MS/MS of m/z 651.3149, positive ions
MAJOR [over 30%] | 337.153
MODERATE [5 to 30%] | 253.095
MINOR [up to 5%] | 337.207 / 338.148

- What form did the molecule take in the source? [2M+Na]+
- From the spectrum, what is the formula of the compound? C18H22N2O3
- What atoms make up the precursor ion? C36H44N4NaO6+
- Fragment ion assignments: 337.153 C18H22N2NaO3+; 253.095 C13H14N2NaO2+
- Identify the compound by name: 3-(1-methoxycyclobutyl)-5-[3-(oxan-3-yl)phenyl]-1,2,4-oxadiazole
- Proposed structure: COC1(c2noc(-c3cccc(C4CCCOC4)c3)n2)CCC1
- MS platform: Bruker timsTOF Pro 2
- Which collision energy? 40 eV
- Collision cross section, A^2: 239.8
